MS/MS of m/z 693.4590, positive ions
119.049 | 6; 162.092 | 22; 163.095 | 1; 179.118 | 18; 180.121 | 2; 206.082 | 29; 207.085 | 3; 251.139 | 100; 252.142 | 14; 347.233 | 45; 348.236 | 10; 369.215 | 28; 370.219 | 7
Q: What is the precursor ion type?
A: [2M+H]+
Q: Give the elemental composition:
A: C20H30N2O3
Q: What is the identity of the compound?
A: 3-{[2-(cycloheptyloxy)propanamido]methyl}-N,N-dimethylbenzamide
Q: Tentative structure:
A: CC(OC1CCCCCC1)C(=O)NCc1cccc(C(=O)N(C)C)c1
Q: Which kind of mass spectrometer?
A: Bruker timsTOF Pro 2
Q: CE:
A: 20/40/60 eV combined
Q: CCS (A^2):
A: 271.1
